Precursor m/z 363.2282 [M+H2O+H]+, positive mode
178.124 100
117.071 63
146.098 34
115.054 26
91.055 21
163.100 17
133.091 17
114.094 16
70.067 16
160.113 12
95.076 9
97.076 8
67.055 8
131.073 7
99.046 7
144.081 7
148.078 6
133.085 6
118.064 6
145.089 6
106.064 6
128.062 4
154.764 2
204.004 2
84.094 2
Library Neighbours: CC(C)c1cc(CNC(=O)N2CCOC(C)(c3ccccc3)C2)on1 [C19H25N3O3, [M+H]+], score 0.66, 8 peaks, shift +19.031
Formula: C20H28N2O3
Fragments: 178.124 C11H16NO+, 146.098 C10H12N+, 117.071 C9H9+, 115.054 C9H7+, 91.055 C7H7+
Smiles: CC1(c2ccccc2)CN(C(=O)C2CN(C3CCOCC3)C2)CCO1
Instrument: Bruker timsTOF Pro 2
Collision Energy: 60 eV
Ccs: 187.7
